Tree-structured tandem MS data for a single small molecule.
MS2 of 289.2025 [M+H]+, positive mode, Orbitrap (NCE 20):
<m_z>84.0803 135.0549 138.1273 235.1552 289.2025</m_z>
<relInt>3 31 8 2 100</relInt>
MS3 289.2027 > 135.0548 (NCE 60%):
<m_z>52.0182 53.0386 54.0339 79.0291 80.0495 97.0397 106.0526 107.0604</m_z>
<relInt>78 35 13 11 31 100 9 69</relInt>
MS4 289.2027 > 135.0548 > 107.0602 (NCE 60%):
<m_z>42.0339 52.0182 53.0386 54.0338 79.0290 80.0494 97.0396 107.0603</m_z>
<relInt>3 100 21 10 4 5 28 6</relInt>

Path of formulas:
C16H25N4O+ -(C9H18N2)-> C7H7N2O+ -(CO)-> C6H7N2+
FORMULA	C16H24N4O
SMILES	O=C(CCc1cnccn1)NC1CCN(CC2CC2)CC1
